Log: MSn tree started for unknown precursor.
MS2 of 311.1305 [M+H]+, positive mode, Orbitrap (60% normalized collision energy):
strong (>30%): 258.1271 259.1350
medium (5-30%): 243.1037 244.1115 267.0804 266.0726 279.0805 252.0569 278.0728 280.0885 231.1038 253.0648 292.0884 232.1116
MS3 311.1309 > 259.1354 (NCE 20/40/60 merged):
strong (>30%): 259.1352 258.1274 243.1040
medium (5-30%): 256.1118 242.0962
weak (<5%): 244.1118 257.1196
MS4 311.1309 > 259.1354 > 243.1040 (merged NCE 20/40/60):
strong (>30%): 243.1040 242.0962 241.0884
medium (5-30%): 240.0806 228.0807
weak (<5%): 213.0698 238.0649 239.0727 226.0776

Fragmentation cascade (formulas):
C19H20ClN2+ -(ClH3N)-> C19H17N+ -(CH4)-> C18H13N+
Q: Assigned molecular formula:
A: C19H19ClN2
Q: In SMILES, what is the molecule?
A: c12cccnc1C(=C1CCNCC1)c1ccc(Cl)cc1CC2
Q: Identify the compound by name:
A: Desloratadine
